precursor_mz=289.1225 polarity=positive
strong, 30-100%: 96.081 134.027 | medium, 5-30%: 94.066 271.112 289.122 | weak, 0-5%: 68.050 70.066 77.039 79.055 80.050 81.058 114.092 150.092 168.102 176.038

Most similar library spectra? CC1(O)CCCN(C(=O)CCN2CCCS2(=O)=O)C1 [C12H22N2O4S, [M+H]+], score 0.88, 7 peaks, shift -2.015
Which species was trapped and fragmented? [M+H]+
What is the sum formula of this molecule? C12H20N2O4S
Parent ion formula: C12H21N2O4S+
RDBE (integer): 4
Tentative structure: O=C(CCN1CCCS1(=O)=O)N1CC(O)C2(CC2)C1
Which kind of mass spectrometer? Bruker timsTOF Pro 2
CE: 20/40/60 eV combined
CCS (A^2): 164.1
